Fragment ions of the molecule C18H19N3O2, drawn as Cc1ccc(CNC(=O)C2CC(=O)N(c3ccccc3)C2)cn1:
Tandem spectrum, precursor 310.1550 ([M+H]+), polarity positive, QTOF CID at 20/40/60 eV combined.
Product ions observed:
tall: 106.0656 [C7H8N+], 310.1562 [C18H20N3O2+], 177.1027 [C10H13N2O+]
medium: 205.0976 [C11H13N2O2+], 77.0392 [C6H5+], 79.0549 [C6H7+]
short: 121.0767 [C7H9N2+], 160.0761 [C10H10NO+], 123.0922 [C7H11N2+], 132.0811 [C9H10N+]
